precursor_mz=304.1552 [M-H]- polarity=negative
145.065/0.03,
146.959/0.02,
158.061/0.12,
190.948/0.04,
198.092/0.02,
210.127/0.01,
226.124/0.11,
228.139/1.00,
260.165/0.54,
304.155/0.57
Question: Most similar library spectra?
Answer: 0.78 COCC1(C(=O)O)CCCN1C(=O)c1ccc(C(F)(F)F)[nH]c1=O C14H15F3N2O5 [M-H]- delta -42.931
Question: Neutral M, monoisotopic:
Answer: 305.1627
Question: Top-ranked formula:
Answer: C17H23NO4
Question: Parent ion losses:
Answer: CO2 (carbon dioxide) to 260.165
Question: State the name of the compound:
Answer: 1-(2-ethylbenzoyl)-3-(methoxymethyl)piperidine-3-carboxylic acid
Question: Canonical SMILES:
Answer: CCc1ccccc1C(=O)N1CCCC(COC)(C(=O)O)C1
Question: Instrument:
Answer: Bruker timsTOF Pro 2
Question: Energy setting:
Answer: 20/40/60 eV combined
Question: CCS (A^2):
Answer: 185.8
